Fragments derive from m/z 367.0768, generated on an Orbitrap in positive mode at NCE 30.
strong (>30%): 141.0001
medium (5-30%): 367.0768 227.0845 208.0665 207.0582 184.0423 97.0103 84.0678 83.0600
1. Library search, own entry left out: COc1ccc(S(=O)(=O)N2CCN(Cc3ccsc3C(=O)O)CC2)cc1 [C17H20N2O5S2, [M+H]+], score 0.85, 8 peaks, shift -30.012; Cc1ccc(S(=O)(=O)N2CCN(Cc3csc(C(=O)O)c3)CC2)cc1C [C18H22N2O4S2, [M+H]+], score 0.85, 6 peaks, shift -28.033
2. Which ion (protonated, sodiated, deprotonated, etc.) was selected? [M+H]+
3. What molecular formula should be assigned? C16H18N2O4S2
4. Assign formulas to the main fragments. 227.0845 C10H15N2O2S+, 208.0665 C10H12N2OS+, 207.0582 C10H11N2OS+, 184.0423 C8H10NO2S+, 141.0001 C6H5O2S+, 97.0103 C5H5S+, 84.0678 C4H8N2+, 83.0600 C4H7N2+
5. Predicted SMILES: O=C(O)c1sccc1CN1CCN(S(=O)(=O)c2ccccc2)CC1
